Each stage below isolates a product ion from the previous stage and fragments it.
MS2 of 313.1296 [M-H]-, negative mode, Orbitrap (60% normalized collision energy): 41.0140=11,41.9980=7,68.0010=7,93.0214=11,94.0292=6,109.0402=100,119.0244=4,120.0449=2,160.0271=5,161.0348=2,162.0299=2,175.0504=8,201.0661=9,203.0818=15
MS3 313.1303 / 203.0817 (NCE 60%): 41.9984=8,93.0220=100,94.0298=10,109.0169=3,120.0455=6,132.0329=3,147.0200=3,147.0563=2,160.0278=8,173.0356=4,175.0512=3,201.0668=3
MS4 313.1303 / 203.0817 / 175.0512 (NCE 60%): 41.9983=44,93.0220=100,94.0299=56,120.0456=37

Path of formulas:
C16H17N4O3-, minus C5H6N2O gives C11H11N2O2-, minus C2H4 gives C9H7N2O2-
{"formula": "C16H18N4O3", "smiles": "O=C(c1cncc(O)c1)N1CCCCC1c1noc(C2CC2)n1"}
